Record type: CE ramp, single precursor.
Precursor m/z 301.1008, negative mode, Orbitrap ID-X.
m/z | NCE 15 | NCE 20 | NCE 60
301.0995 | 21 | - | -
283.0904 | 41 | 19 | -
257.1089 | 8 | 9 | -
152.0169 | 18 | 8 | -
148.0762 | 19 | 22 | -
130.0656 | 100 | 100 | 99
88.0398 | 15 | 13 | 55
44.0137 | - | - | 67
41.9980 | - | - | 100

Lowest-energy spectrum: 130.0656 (C9H8N-) on top. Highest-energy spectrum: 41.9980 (CNO-) on top.
Name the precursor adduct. [M-H]-. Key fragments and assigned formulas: 283.0904 C16H15N2OS-; 152.0169 C7H6NOS-; 148.0762 C9H10NO-; 130.0656 C9H8N-; 88.0398 C3H6NO2-; 44.0137 CH2NO-; 41.9980 CNO-. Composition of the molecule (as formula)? C16H18N2O2S. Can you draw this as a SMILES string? Cc1ccc(CNC(=O)NC2c3ccccc3CC2O)s1.
